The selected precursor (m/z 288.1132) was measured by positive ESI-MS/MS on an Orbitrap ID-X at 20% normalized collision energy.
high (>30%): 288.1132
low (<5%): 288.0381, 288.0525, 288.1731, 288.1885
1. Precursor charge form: [M+H]+
2. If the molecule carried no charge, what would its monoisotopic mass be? 287.1059
3. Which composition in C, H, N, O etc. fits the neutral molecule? C18H13N3O
